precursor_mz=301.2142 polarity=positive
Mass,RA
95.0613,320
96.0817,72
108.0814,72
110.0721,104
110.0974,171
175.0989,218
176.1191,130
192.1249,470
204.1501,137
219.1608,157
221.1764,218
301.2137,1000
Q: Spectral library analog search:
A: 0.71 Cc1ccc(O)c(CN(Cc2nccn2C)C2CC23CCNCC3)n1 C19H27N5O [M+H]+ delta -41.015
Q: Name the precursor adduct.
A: [M+H]+
Q: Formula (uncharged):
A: C16H24N6
Q: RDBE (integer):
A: 8
Q: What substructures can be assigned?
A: secondary amine; tertiary amine; piperidine; imidazole; pyrazole
Q: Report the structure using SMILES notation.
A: Cn1ccnc1CN(Cc1cc[nH]n1)C1CC12CCNCC2
Q: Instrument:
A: Bruker timsTOF Pro 2
Q: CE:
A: 20 eV
Q: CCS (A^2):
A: 170.8
